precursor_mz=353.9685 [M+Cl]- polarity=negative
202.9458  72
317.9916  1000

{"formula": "C10H14BrN3O2S", "smiles": "CC(C)CNC(=S)NNC(=O)c1ccc(Br)o1", "name": "2-(5-bromo-2-furoyl)-N-isobutylhydrazinecarbothioamide", "instrument": "Orbitrap ID-X", "collision_energy": "15% (normalized)"}
